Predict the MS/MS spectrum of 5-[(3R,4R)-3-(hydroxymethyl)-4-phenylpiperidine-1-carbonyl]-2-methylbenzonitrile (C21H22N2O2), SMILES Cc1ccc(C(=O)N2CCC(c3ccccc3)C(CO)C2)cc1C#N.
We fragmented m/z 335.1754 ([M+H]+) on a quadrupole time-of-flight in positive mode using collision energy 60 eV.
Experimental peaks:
89.0395:0.49
116.0504:1.00
144.0470:0.55
